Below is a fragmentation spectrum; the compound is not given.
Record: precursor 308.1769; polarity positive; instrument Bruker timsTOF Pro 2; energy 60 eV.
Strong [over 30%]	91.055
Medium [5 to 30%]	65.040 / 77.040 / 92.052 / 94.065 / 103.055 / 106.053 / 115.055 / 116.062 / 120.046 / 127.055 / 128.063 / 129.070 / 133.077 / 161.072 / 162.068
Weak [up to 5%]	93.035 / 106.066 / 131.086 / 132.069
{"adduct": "[M+H]+", "formula": "C19H21N3O", "smiles": "Cc1ncc(C(=O)NCC2CC2c2ccccc2)c(C2CC2)n1"}
